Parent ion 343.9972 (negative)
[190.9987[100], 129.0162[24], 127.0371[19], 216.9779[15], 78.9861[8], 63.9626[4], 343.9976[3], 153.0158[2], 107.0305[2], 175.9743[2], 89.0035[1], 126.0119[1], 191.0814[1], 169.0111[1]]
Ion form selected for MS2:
[M-H]-
Formulas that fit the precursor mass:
C14H10ClF2NO3S (+2.0 ppm), C9H6Cl2FN9O (-3.4 ppm), C9H4F5N3O6 (+7.1 ppm), C17H6F3NO2S (-7.7 ppm); 116 CHNOPSFCl formulas within 10 ppm
Neutral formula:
C14H10ClF2NO3S
Identify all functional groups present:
amide, sulfone, benzene ring, aryl fluoride, aryl chloride
What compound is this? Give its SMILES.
c1(NC(=O)CS(=O)(=O)c2ccc(F)c(F)c2)cccc(Cl)c1
MS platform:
Bruker timsTOF Pro 2
Which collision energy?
stepped 20/40/60 eV
Collision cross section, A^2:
171.0
